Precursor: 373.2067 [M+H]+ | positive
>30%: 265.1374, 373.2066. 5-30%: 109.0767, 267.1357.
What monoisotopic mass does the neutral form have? 372.1984. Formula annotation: C20H28N4OS. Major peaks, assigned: 265.1374 C14H21N2OS+, 109.0767 C6H9N2+. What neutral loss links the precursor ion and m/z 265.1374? C6H8N2. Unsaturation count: 9. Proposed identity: N-{6-[(3,5-dimethyl-1H-pyrazol-4-yl)methyl]-6-azaspiro[2.5]octan-1-yl}-N-[(thiophen-3-yl)methyl]acetamide. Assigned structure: CC(=O)N(Cc1ccsc1)C1CC12CCN(Cc1c(C)n[nH]c1C)CC2. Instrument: Bruker timsTOF Pro 2. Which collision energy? 20 eV. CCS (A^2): 190.5.
